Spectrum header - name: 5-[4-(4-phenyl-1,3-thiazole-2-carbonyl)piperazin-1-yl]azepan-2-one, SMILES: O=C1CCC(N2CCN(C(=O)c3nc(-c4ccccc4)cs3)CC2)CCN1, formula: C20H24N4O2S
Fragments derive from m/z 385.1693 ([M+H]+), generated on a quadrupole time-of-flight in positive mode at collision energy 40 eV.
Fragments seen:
mz height Annotation
94.066 0.08 C6H8N+
112.076 1.00 C6H10NO+
162.038 0.13 C9H8NS+
180.150 0.07 C10H18N3+
188.017 0.30 C10H6NOS+
231.059 0.76 C12H11N2OS+
257.075 0.16 C14H13N2OS+
274.101 0.33 C14H16N3OS+
Ion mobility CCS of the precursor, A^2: 186.5
